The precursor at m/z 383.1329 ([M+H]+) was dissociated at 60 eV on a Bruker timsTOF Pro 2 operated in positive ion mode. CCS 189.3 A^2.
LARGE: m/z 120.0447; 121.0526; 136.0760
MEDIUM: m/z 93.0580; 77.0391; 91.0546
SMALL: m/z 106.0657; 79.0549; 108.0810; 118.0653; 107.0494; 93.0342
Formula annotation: C17H17F3N4O3. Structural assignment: COc1ccccc1N1CC(C(=O)Nc2cnn(CC(F)(F)F)c2)CC1=O.
